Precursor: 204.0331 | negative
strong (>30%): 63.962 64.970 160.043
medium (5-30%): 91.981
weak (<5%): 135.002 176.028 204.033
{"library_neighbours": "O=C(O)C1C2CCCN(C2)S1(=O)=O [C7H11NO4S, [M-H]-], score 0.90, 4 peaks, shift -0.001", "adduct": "[M-H]-", "candidate_formulas": "C8H4FN5O (+1.9 ppm), C7H11NO4S (-2.5 ppm), C8H12FNS2 (+4.2 ppm); 5 CHNOPSFCl formulas within 5 ppm", "formula": "C7H11NO4S", "precursor_ion": "C7H10NO4S-", "fragments": "160.043 C6H10NO2S-; 91.981 CH2NO2S-; 64.970 HO2S-; 63.962 O2S-", "groups": "carboxylic acid; sulfonamide", "smiles": "OC(=O)C12CCCN(CC1)S2(=O)=O", "instrument": "Orbitrap ID-X, MSn scans merged into one pseudo-MS2", "collision_energy": "NCE 15/20/40/60 merged"}
